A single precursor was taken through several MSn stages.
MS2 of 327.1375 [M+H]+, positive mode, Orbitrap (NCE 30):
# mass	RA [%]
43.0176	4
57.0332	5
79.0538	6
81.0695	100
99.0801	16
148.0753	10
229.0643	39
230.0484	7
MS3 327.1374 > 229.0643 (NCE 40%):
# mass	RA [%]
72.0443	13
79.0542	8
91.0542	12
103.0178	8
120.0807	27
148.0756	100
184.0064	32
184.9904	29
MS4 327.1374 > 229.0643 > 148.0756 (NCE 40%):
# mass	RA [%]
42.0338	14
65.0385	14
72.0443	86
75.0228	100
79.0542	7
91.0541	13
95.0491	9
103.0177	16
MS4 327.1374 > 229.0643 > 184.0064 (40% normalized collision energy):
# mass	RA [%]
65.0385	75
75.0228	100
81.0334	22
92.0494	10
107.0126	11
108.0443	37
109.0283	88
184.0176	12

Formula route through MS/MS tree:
C15H23N2O4S+ -(C6H10O)-> C9H13N2O3S+ -(H3NO2S)-> C9H10NO+
C15H23N2O4S+ -(C6H10O)-> C9H13N2O3S+ -(C2H7N)-> C7H6NO3S+
{"formula": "C15H22N2O4S", "smiles": "S(=O)(=O)(NC1CCCOCC1)c1cccc(C(=O)N(C)C)c1"}
